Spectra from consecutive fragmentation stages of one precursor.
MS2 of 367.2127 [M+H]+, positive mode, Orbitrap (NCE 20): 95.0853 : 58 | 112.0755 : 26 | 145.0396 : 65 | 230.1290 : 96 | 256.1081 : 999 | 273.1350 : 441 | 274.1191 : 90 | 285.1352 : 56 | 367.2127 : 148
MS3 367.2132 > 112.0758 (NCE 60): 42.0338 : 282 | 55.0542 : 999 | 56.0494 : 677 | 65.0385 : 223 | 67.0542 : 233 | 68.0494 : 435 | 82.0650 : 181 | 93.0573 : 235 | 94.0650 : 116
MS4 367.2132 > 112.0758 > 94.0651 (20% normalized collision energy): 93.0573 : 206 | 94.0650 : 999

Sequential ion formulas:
C21H27N4O2+ -(C15H17N3O)-> C6H10NO+ -(H2O)-> C6H8N+
Formula	C21H26N4O2
Smiles	O=C(NCCC1=CCCC1)N1CCC(c2nc(-c3ccccc3)no2)CC1
